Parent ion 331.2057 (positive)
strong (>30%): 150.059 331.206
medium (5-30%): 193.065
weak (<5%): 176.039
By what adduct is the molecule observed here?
[M+H]+
Neutral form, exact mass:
330.1977
Which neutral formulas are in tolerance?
C16H27F5O (+0.7 ppm), C16H30N2O3S (+2.1 ppm), C9H27FN8O2S (+6.8 ppm); 22 CHNOPSFCl formulas within 10 ppm
Predicted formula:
C16H30N2O3S
What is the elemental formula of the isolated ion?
C16H31N2O3S+
Identify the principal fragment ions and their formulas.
176.039 C6H10NO3S+, 150.059 C5H12NO2S+
Tentative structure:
CCC1(CC)CCC(NC(=O)N2CCC(S(C)(=O)=O)C2)CC1
Which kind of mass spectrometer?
Bruker timsTOF Pro 2
Which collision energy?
20 eV
CCS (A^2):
183.6
